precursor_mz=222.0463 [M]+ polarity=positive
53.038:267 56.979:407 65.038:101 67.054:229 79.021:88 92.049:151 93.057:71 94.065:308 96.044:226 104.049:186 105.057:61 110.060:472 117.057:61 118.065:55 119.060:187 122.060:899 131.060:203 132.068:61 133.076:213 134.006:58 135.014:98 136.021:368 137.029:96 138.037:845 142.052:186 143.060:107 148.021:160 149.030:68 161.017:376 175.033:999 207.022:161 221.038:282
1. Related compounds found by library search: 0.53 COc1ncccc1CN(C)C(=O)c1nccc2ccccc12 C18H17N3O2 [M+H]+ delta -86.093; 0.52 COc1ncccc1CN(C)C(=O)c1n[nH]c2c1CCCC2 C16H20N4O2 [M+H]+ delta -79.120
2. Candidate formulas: C10H7F5 (+0.3 ppm), C10H10N2O2S (+2.5 ppm), C7H11FN2O3S (-2.7 ppm), C9H12ClFO3 (+4.3 ppm); 8 CHNOPSFCl formulas within 5 ppm
3. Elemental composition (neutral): C10H10N2O2S
4. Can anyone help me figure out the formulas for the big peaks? 175.033 C9H7N2S+; 161.017 C8H5N2S+; 94.065 C6H8N+
5. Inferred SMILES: Cc1ccc(-c2nc(C(=O)O)cs2)n1C
6. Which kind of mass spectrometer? Orbitrap ID-X
7. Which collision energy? NCE 60%
